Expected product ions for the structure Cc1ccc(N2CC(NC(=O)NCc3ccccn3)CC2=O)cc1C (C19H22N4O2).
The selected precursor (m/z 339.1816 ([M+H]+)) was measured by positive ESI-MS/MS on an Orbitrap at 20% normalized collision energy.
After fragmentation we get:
- +++ [over 30%]: 109.0758 [C6H9N2+]
- ++ [5 to 30%]: 135.0551 [C7H7N2O+],188.1069 [C12H14NO+],205.1335 [C12H17N2O+],339.1811 [C19H23N4O2+]
- + [up to 5%]: 152.0816 [C7H10N3O+]
